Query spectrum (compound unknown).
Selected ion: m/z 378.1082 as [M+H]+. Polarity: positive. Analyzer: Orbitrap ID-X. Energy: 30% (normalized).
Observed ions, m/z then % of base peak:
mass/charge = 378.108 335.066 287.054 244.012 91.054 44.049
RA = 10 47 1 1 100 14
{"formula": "C21H19N3S2", "smiles": "CN1CCc2nc(SCc3ccccc3)c(C#N)c(-c3cccs3)c2C1"}
